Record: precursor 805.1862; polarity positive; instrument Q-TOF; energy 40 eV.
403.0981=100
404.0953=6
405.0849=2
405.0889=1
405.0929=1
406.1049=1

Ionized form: [2M+H]+
From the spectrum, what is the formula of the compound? C19H18N2O6S
